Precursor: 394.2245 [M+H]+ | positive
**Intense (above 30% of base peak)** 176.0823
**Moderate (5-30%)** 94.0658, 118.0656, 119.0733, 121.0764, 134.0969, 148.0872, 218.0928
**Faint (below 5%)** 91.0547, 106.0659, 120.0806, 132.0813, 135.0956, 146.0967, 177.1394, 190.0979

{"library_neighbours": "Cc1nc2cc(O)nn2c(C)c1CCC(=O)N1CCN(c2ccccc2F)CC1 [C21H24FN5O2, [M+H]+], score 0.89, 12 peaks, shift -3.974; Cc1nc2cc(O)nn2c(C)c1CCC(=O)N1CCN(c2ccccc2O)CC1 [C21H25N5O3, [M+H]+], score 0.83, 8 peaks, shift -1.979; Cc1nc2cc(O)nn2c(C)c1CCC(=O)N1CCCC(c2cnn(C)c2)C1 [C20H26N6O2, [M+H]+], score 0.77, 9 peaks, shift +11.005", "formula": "C22H27N5O2", "precursor_ion": "C22H28N5O2+", "smiles": "Cc1ccccc1N1CCN(C(=O)CCc2c(C)nc3cc(O)nn3c2C)CC1", "instrument": "Bruker timsTOF Pro 2", "collision_energy": "60 eV", "ccs": "204.1"}
